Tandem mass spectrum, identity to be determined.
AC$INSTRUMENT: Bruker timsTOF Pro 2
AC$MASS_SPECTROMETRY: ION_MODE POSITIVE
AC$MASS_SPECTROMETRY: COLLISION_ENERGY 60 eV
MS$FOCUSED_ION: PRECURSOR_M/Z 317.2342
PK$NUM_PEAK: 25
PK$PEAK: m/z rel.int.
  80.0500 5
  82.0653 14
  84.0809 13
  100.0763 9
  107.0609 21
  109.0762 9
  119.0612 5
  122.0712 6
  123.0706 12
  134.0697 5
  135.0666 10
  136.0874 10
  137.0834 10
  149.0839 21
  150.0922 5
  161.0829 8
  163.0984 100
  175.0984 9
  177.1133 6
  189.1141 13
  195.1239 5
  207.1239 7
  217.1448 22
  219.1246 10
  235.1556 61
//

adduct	[M+H]+
formula	C18H28N4O
name	6-[4-(cyclohexyloxy)piperidin-1-yl]-N-cyclopropylpyrimidin-4-amine
smiles	c1nc(NC2CC2)cc(N2CCC(OC3CCCCC3)CC2)n1
